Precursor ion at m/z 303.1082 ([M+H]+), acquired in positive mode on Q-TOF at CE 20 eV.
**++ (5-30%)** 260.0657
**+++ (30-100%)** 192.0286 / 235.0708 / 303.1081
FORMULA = C15H15FN4S
FRAGMENTS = 235.0708 C12H12FN2S+, 192.0286 C10H7FNS+
SMILES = c1(-c2ccc(F)cc2)nc(CNCCn2cccn2)cs1
